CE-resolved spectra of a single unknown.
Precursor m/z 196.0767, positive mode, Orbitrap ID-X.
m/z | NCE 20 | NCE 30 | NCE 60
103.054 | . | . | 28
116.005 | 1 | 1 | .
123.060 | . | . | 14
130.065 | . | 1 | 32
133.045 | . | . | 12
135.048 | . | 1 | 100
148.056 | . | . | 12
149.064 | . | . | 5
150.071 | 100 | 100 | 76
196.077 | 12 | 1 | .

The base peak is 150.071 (C9H9FN+) when the collision energy is low and 135.048 (C8H6FN+) when it is high.
adduct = [M+H]+
formula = C10H10FNO2
smiles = O=C(O)C1CCNc2cc(F)ccc21
name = 7-fluoro-1,2,3,4-tetrahydroquinoline-4-carboxylic acid
